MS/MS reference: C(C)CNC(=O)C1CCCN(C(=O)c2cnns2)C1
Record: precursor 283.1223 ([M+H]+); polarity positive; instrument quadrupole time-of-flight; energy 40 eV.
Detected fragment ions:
[69.0710;0.03 82.0656;0.05 84.0810;1.00 84.9742;0.07 94.0656;0.03 110.0608;0.09 111.0923;0.08 112.0761;0.34 140.0539;0.04 142.0696;0.04 153.1390;0.06 169.1329;0.05]
CCS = 165.1
